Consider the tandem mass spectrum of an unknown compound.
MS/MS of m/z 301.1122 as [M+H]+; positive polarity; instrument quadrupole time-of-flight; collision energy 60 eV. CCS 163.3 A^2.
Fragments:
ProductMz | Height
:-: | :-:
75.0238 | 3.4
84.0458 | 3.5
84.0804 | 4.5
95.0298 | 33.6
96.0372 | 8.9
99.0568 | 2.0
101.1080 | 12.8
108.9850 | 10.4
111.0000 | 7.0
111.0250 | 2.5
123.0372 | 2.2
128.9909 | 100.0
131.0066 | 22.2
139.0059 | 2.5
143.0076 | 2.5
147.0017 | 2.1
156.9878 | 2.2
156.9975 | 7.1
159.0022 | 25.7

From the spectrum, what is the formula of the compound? C14H18ClFN2O2. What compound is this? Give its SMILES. O=C(CCOc1ccc(F)cc1Cl)N1CCCNCC1. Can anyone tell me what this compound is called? 3-(2-chloro-4-fluorophenoxy)-1-(1,4-diazepan-1-yl)propan-1-one.
